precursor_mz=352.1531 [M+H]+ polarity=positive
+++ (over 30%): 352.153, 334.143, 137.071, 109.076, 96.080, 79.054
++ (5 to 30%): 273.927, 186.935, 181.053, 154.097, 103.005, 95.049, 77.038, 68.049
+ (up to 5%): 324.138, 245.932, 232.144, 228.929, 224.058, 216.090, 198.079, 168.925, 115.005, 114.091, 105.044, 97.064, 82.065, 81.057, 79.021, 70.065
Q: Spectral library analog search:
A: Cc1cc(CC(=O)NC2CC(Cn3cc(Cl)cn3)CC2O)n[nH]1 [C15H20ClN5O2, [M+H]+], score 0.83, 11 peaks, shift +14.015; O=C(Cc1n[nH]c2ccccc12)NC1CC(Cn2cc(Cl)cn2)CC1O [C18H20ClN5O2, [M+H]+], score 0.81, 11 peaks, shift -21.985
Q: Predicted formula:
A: C16H22ClN5O2
Q: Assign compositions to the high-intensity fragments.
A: 137.071 C7H9N2O+, 109.076 C6H9N2+, 79.054 C6H7+
Q: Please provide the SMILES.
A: Cc1cc(CC(=O)NC2CC(Cn3cc(Cl)cn3)CC2O)n(C)n1
Q: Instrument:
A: Orbitrap ID-X
Q: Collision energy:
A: stepped or merged NCE 20/30/60
